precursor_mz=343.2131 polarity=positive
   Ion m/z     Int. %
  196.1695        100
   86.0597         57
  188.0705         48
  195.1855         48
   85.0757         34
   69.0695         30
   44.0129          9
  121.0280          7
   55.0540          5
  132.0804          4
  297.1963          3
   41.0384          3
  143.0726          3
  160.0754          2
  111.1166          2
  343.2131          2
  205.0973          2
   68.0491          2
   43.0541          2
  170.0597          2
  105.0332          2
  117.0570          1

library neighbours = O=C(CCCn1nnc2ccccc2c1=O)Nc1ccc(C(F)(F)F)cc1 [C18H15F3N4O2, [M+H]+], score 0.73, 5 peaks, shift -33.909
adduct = [M+H]+
candidate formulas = C19H26N4O2 (+0.7 ppm), C14H29F3N4S (-2.0 ppm), C9H27FN10OS (-4.6 ppm), C18H31ClN2O2 (-4.6 ppm); 18 CHNOPSFCl formulas within 5 ppm
formula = C19H26N4O2
fragments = 196.1695 C12H22NO+, 132.0804 C9H10N+, 86.0597 C4H8NO+, 69.0695 C5H9+, 55.0540 C4H7+, 44.0129 CH2NO+
groups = amide; benzene ring
smiles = CC1CCCC(NC(=O)CCCn2nnc3ccccc3c2=O)C1C
instrument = Orbitrap ID-X
collision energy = merged NCE 15/20/60
